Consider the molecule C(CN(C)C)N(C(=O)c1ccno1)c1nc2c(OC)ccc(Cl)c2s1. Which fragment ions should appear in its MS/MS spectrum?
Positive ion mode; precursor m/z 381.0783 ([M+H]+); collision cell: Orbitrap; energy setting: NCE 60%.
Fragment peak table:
264.9834|1.00 C11H6ClN2O2S+
72.0804|0.73 C4H10N+
253.1053|0.27
249.9603|0.18
70.0284|0.15 C3H4NO+
